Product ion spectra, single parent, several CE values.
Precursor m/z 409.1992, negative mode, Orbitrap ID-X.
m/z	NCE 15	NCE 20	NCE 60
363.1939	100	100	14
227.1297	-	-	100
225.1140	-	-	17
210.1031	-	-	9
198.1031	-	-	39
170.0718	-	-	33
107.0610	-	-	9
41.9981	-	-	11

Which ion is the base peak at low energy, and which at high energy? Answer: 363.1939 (C20H23N6O-) and 227.1297 (C13H15N4-), respectively.
Identify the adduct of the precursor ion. [M+HCOO]-
What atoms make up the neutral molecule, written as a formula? C20H24N6O
Deduced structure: CC(C)(C(=O)N1CCC(c2nc(-c3ccccc3)n[nH]2)CC1)c1cnc[nH]1
